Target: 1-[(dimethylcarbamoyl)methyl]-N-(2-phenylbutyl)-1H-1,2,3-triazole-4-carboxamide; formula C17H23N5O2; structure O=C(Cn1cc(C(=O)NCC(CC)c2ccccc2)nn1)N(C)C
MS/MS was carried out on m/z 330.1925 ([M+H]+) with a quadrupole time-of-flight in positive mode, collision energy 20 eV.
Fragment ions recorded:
330.194  39
229.134  55
153.067  1000
150.129  73
133.102  76
127.087  112
125.072  62
91.055  83
86.061  285
